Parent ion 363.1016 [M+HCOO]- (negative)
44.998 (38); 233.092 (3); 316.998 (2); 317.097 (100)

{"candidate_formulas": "C16H18N2O3S (-1.3 ppm), C14H12F2N6O (-2.1 ppm), C9H24ClN4O2PS (-3.8 ppm); 35 CHNOPSFCl formulas within 5 ppm", "formula": "C16H18N2O3S", "fragments": "317.097 C16H17N2O3S-", "neutral_losses": "CH2O2 (formic acid from the adduct) to 317.097", "smiles": "COc1c(C)cccc1C(=O)NCCNC(=O)c1cccs1", "instrument": "Orbitrap ID-X", "collision_energy": "NCE 15"}
